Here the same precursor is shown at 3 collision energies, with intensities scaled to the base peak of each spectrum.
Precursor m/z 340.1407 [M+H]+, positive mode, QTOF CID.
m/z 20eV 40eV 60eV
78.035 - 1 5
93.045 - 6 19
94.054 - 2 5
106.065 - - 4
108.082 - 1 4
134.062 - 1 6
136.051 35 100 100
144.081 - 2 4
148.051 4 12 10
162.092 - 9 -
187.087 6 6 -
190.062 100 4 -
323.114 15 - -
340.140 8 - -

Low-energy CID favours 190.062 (C9H8N3O2+), whereas high-energy CID favours 136.051 (C6H6N3O+).
Major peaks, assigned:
323.114 C17H15N4O3+, 190.062 C9H8N3O2+, 148.051 C7H6N3O+, 136.051 C6H6N3O+
Which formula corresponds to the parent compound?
C17H17N5O3
Annotated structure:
Cc1cc(C(N)=O)ccc1NC(=O)CCn1nc2ccccn2c1=O
